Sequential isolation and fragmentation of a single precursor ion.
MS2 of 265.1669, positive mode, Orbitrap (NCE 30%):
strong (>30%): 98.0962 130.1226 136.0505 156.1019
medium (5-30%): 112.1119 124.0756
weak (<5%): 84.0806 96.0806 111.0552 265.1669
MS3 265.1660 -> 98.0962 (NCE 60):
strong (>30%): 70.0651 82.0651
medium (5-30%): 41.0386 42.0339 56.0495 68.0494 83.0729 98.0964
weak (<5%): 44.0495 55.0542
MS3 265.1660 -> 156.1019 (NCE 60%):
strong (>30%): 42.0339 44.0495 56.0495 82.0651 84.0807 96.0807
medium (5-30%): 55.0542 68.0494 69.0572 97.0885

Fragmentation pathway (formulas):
C13H21N4O2+ -(C7H9N3O2)-> C6H12N+
C13H21N4O2+ -(C5H7N3)-> C8H14NO2+
adduct: [M+H]+
formula: C13H20N4O2
smiles: COC1(C)CCCN(C(=O)Nc2ccnnc2C)C1
